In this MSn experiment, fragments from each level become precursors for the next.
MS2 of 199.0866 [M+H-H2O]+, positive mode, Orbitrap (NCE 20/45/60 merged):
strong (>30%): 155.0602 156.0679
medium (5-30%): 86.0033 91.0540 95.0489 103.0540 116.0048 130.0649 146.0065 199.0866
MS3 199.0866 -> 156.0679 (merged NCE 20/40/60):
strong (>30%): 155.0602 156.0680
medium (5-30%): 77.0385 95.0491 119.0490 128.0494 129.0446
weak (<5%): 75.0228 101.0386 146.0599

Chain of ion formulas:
C12H11N2O+ -(C2H3O)-> C10H8N2+
Formula: C12H12N2O2
Smiles: Cc1ccc(-n2nc(C(=O)O)cc2C)cc1
